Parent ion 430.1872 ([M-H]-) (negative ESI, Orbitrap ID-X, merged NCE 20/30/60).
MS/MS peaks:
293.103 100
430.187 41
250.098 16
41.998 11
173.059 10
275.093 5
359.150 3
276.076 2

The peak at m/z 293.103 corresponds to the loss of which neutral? C8H11NO
Based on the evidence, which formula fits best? C24H25N5O3
Number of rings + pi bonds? 15
Key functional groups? amide; aniline nitrogen; benzene ring; piperidine; pyrazole
Substance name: Btk inhibitor 2
What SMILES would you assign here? C=CC(=O)N1CCCC(n2nc(-c3ccc(Oc4ccccc4)cc3)c(C(N)=O)c2N)C1
